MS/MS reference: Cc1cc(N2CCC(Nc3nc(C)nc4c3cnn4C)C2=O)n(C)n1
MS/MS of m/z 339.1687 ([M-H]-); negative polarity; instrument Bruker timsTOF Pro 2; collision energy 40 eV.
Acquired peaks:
(188.0945 m/z, 100);
(161.0837 m/z, 39);
(162.0800 m/z, 9);
(147.0676 m/z, 6);
(216.0889 m/z, 4);
(110.0725 m/z, 4);
(146.0598 m/z, 2)
